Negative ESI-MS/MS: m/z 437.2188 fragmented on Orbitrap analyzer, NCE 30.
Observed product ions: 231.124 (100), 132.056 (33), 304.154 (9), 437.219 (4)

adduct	[M-H]-
formula	C24H30N4O4
smiles	c12ccccc1[nH]c(NC(=O)C(CCC)NC(=O)Cc1ccc(OCC)c(OCC)c1)n2
name	N-(1H-1,3-BENZODIAZOL-2-YL)-2-[2-(3,4-DIETHOXYPHENYL)ACETAMIDO]PENTANAMIDE
